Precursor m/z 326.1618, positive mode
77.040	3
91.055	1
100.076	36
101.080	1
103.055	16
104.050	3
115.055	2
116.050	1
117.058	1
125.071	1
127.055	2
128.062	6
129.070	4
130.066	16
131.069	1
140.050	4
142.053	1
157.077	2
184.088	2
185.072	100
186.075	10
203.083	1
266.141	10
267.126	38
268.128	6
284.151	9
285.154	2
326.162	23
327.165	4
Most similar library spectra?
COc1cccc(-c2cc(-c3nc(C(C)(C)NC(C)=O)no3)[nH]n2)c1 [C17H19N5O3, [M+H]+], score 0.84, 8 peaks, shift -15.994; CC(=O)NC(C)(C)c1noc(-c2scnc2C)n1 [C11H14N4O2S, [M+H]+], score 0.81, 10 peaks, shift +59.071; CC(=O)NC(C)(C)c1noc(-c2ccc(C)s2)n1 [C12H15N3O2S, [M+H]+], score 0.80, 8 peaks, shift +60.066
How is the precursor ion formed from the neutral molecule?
[M+H]+
Mass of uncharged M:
325.1539
Candidate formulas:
C14H20FN5O3 (-1.5 ppm), C17H19N5O2 (+2.0 ppm), C16H23NO6 (+6.1 ppm), C10H24FN7S2 (+8.2 ppm), C14H23N5O2S (-8.4 ppm); 31 CHNOPSFCl formulas within 10 ppm
What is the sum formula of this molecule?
C17H19N5O2
Which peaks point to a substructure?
77.040 = phenyl
Contained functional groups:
amide; benzene ring; pyrazole
Canonical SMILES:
CC(=O)NC(C)(C)c1noc(-c2[nH]nc(-c3ccccc3)c2C)n1
What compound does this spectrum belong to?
N-{2-[5-(4-methyl-3-phenyl-1H-pyrazol-5-yl)-1,2,4-oxadiazol-3-yl]propan-2-yl}acetamide
Instrument:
Bruker timsTOF Pro 2
Collision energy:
20/40/60 eV combined
Collision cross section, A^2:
182.2
